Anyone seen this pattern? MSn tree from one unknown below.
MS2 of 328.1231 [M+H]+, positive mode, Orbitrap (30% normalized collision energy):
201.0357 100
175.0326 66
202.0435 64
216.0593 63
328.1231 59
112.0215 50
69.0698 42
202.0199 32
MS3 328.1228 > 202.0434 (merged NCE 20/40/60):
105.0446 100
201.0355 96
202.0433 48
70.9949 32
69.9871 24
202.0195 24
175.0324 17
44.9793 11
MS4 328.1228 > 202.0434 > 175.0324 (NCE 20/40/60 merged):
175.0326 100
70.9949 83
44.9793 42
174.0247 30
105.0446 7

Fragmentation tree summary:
C16H18N5OS+ -(C6H10N2O)-> C10H8N3S+ -(CHN)-> C9H7N2S+
Formula	C16H17N5OS
Smiles	CCC1(Cn2cc(-c3csc(-c4ccccn4)n3)nn2)COC1
